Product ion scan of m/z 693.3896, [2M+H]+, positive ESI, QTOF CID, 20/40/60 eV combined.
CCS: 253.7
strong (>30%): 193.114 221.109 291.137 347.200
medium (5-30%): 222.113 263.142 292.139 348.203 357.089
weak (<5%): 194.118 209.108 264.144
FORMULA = C17H23FN6O
SMILES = CC(C)(C)n1nnnc1CN1CCN(Cc2cccc(F)c2)C(=O)C1
NAME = 4-[(1-tert-butyl-1H-1,2,3,4-tetrazol-5-yl)methyl]-1-[(3-fluorophenyl)methyl]piperazin-2-one
